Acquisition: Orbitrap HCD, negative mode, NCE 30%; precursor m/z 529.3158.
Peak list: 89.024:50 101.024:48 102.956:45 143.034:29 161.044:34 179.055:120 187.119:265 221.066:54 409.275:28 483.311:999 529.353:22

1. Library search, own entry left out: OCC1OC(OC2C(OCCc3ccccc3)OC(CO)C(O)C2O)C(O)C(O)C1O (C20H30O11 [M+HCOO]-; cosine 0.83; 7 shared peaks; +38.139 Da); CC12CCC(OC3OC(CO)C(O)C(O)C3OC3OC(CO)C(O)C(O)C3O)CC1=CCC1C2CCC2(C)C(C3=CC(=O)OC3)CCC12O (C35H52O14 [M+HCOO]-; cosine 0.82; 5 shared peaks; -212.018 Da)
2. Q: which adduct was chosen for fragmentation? [M+HCOO]-
3. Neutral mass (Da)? 484.3189
4. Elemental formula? C30H44O5
5. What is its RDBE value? 9
